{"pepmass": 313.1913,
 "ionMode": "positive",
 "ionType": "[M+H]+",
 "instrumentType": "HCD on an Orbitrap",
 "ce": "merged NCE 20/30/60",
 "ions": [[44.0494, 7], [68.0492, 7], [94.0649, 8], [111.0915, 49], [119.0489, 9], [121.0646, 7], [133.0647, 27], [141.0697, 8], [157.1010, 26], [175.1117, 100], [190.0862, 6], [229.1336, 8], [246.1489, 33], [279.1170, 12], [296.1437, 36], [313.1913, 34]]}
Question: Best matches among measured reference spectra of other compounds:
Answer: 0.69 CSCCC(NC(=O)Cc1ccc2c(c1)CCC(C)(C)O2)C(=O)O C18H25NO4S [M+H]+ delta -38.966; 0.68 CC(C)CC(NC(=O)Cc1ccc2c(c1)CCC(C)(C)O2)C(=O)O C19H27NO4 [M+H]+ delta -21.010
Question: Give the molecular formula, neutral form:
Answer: C19H24N2O2
Question: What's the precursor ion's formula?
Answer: C19H25N2O2+
Question: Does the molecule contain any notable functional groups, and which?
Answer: amide; benzene ring
Question: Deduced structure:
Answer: CC1(C)CCc2cc(CC(=O)NCCn3cccc3)ccc2O1
Question: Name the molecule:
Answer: 2-(2,2-dimethyl-3,4-dihydro-2H-chromen-6-yl)-N-[2-(1H-pyrrol-1-yl)ethyl]acetamide
